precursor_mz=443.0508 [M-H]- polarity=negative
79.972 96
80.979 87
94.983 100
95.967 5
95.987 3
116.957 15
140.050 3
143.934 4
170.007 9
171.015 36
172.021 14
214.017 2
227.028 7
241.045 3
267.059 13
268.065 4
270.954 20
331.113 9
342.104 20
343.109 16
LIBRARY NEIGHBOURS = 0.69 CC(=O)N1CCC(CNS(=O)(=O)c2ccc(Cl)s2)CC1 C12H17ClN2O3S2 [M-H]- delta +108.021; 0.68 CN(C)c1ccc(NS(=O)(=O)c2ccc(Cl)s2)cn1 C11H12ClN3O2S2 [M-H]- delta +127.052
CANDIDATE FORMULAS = C18H21ClN2O5S2 (+0.1 ppm), C16H14F6N2O4S (+0.5 ppm), C18H14FN6O3PS (+2.5 ppm), C13H11ClF2N10O4 (-9.1 ppm); 389 CHNOPSFCl formulas within 10 ppm
FORMULA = C18H21ClN2O5S2
FRAGMENTS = 116.957 C4H2ClS-, 80.979 C4HS-, 79.972 C4S-
NAME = 5-chloro-N-{4-[3-(2-hydroxyethyl)-4-(hydroxymethyl)pyrrolidine-1-carbonyl]phenyl}thiophene-2-sulfonamide
SMILES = O=C(c1ccc(NS(=O)(=O)c2ccc(Cl)s2)cc1)N1CC(CO)C(CCO)C1
INSTRUMENT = Bruker timsTOF Pro 2
COLLISION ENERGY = 60 eV
CCS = 205.3
